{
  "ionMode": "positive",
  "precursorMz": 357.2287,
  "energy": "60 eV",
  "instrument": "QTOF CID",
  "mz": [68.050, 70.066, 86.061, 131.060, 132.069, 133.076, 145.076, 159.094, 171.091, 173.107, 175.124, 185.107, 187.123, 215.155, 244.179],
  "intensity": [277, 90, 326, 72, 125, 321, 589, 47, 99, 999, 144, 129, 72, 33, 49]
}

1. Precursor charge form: [M+H]+
2. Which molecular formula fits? C20H28N4O2
3. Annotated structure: CC(C)n1c(C2CCCN(C(=O)C3CC(O)CN3)C2)nc2ccccc21
